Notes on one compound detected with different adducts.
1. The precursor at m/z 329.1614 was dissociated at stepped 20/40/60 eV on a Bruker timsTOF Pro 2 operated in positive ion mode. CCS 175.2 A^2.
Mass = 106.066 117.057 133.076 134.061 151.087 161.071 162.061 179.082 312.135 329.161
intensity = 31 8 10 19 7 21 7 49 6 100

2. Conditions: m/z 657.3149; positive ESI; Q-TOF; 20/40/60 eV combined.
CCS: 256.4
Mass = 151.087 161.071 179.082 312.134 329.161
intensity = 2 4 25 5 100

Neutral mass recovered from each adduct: 328.1541 from 329.1614 as [M+H]+; 328.1538 from 657.3149 as [2M+H]+.
1. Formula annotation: C17H20N4O3
2. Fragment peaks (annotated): from the [M+H]+ precursor, 179.082 C9H11N2O2+, 161.071 C9H9N2O+, 134.061 C8H8NO+, 133.076 C8H9N2+, 106.066 C7H8N+
3. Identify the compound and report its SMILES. CC(=O)Nc1cccc(NC(=O)c2ncoc2C2CCNCC2)c1
